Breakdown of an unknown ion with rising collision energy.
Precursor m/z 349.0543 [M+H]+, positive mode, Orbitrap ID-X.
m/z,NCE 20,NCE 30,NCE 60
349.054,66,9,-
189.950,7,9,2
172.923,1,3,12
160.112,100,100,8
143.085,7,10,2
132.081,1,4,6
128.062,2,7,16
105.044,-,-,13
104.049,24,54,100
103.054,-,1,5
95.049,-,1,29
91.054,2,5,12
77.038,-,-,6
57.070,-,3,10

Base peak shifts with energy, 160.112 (C11H14N+) first, then 104.049 (C7H6N+) at the top of the ramp.
1. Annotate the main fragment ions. 172.923 C5H2BrO2+, 160.112 C11H14N+, 128.062 C10H8+, 105.044 C6H5N2+, 104.049 C7H6N+
2. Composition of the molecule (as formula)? C16H17BrN2O2
3. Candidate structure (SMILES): N(N=C(CCCC)c1ccccc1)C(=O)c1ccc(Br)o1
